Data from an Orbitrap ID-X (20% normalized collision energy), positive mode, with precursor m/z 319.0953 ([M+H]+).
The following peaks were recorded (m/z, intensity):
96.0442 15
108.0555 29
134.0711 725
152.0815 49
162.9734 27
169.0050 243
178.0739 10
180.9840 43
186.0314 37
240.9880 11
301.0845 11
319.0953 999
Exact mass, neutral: 318.0884
Give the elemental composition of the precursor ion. C15H16ClN4O2+
Assign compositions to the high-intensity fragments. 186.0314 C8H9ClNO2+, 169.0050 C8H6ClO2+, 134.0711 C7H8N3+
Which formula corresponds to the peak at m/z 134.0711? C7H8N3+
Which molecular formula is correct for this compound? C15H15ClN4O2
What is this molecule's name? 5-chloro-2-methoxy-N-[1-(pyrazin-2-yl)azetidin-3-yl]benzamide
Enter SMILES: COc1ccc(Cl)cc1C(=O)NC1CN(c2cnccn2)C1
